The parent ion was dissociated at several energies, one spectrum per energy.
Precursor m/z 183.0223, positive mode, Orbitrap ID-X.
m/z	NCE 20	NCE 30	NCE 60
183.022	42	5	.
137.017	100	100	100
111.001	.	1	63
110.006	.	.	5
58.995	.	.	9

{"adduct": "[M+H]+", "fragments": "137.017 C6H5N2S+", "formula": "C7H6N2O2S", "smiles": "O=C([O-])Cc1c[n+]2ccsc2[nH]1"}
